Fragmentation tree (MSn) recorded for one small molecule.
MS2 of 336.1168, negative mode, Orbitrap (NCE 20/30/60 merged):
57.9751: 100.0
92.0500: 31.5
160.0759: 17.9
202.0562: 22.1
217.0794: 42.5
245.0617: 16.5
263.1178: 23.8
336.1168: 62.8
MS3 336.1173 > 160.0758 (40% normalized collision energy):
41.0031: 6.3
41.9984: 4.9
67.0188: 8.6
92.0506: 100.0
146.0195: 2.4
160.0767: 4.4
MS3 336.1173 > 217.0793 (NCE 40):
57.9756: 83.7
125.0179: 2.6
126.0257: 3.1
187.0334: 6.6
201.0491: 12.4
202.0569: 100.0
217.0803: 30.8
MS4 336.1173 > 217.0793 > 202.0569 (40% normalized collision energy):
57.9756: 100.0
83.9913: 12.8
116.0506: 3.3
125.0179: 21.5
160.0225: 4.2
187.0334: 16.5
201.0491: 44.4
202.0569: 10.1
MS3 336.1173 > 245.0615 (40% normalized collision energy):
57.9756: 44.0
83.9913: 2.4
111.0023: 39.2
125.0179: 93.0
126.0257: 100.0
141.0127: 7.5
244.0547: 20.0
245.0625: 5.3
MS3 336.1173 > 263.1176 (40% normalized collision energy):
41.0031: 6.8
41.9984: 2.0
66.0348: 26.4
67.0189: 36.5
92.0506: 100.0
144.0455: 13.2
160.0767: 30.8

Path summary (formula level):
C19H18N3OS- -(C9H8N2S)-> C10H10NO-
C19H18N3OS- -(C7H5NO)-> C12H13N2S- -(CH3)-> C11H10N2S-
C19H18N3OS- -(C7H7)-> C12H11N3OS-
C19H18N3OS- -(C2H3NS)-> C17H15N2O-
Adduct: [M-H]-
Formula: C19H19N3OS
Smiles: CC1=C(C(=O)Nc2ccccc2)C(c2ccccc2)NC(=S)N1C
